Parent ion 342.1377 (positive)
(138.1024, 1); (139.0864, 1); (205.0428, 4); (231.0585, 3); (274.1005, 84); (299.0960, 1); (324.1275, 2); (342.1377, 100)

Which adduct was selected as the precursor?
[M+H]+
Candidate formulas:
C9H20F5N5OS (-1.3 ppm), C17H19N5OS (-1.8 ppm), C19H20ClN3O (+2.7 ppm), C10H21F5N3O2P (+3.7 ppm); 24 CHNOPSFCl formulas within 5 ppm
Give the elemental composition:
C17H19N5OS
Best-matching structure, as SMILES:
O=C(c1nc2ccccc2s1)N1CCN(CCn2cccn2)CC1
Instrument:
Orbitrap ID-X
Energy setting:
NCE 20%
